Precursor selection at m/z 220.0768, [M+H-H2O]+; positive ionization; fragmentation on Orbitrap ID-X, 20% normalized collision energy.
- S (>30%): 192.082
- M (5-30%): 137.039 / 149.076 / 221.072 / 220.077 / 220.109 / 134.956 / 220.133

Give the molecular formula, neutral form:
C12H12FNO3
Resolved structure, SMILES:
Cc1cc(F)cc(C(=O)NC2(C(=O)O)CC2)c1
